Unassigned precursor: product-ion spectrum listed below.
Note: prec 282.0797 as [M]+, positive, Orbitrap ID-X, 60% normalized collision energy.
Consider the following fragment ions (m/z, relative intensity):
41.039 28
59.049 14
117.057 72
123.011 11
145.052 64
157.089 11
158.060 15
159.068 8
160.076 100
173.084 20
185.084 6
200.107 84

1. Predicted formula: C13H16NO4S+
2. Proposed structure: COc1ccc2c(ccc[n+]2CCCS(=O)(=O)O)c1
